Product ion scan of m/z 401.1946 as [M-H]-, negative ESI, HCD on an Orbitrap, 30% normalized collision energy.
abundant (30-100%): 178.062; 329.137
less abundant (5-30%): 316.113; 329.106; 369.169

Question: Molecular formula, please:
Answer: C19H26N6O4
Question: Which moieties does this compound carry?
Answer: amide, methoxy, imidazole, pyrimidine
Question: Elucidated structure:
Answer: COCCCn1c(C(=O)NCCCn2ccnc2)cc2c(=O)n(C)c(=O)n(C)c21
